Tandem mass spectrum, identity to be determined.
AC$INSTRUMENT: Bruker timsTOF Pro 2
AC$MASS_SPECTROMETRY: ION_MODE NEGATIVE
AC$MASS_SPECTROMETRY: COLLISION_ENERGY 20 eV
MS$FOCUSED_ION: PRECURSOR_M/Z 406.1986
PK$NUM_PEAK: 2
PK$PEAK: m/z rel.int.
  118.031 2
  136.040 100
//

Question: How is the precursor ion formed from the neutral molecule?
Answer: [M+HCOO]-
Question: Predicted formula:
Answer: C19H27N3O4
Question: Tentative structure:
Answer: CCCC(=O)NC1CCCN(C(=O)CCOc2ccccc2C(N)=O)C1
